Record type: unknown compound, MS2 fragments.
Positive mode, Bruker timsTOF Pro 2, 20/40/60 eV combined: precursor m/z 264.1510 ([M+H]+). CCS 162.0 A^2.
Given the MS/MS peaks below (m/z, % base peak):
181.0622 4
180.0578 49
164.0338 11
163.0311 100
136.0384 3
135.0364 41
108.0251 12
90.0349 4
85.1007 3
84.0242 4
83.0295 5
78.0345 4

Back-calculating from [M+H]+, 264.1510 - 1.0073 yields a neutral mass of 263.1437 Da.
Within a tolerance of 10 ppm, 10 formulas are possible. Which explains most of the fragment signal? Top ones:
C14H18FN3O +1.3 ppm, 93%
C16H22ClN -1.3 ppm, 67%
C11H19F2N3O2 -3.1 ppm, 93%
C17H17N3 +5.6 ppm, 27%
C14H21N3S -7.2 ppm, 67%
Fragment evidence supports C14H18FN3O and C11H19F2N3O2 equally; accepted formula C14H18FN3O at +1.3 ppm with RDBE 7.
With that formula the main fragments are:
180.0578 C8H7FN3O+, loss of C6H12
163.0311 C8H4FN2O+, loss of C6H15N
135.0364 C7H4FN2+, loss of C7H15NO
Bond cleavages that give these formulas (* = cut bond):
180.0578 *NC(=O)c1nc2ccccn2c1F
163.0311 *C(=O)c1nc2ccccn2c1F
135.0364 *c1nc2ccccn2c1F
Assigned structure CCC(C)(CC)NC(=O)c1nc2ccccn2c1F; molecular formula C14H18FN3O.
